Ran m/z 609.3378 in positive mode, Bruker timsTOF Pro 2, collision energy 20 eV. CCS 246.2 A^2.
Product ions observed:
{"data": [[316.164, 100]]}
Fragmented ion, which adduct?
[2M+Na]+
Based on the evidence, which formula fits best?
C15H23N3O3
